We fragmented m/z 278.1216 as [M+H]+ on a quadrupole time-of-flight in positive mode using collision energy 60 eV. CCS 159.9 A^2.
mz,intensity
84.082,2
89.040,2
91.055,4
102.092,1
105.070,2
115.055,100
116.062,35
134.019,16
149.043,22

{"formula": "C15H19NO2S", "smiles": "O=C(C1SCCc2ccccc21)N1CCCC1CO"}
